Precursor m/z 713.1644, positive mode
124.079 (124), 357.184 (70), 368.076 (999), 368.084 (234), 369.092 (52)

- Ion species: [2M+Na]+
- What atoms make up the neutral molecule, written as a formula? C14H19NO7S
- Which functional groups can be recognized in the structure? carboxylic acid; ester; methoxy; sulfonamide; piperidine; furan
- In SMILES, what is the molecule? COC(=O)c1cc(S(=O)(=O)N2CCC(CC(=O)O)CC2)oc1C
- Title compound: 2-(1-{[4-(methoxycarbonyl)-5-methylfuran-2-yl]sulfonyl}piperidin-4-yl)acetic acid
- MS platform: Bruker timsTOF Pro 2
- CE: 20 eV
- CCS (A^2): 269.2
